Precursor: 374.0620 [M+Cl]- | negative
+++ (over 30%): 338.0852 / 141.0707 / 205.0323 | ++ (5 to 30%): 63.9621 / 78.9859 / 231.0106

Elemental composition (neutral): C19H17NO3S
Proposed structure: Cc1cccc(NC(=O)CS(=O)(=O)c2ccc3ccccc3c2)c1
Which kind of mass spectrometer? Orbitrap ID-X, MSn scans merged into one pseudo-MS2
CE: merged NCE 15/20/40/60
